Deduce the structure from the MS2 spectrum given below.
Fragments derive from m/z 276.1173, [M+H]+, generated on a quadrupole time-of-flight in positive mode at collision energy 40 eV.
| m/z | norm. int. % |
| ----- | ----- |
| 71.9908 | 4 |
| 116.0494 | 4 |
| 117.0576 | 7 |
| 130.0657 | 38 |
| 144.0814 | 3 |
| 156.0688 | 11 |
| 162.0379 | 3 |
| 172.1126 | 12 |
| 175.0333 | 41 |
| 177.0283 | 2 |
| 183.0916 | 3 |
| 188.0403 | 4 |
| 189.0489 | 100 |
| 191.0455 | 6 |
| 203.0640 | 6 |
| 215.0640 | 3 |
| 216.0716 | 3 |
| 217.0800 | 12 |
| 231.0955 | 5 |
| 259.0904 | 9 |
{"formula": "C14H17N3OS", "groups": "amide; thioether; benzene ring; imidazole", "smiles": "CC(C)c1ccc(-n2ccnc2SCC(N)=O)cc1", "name": "2-({1-[4-(propan-2-yl)phenyl]-1H-imidazol-2-yl}sulfanyl)acetamide"}
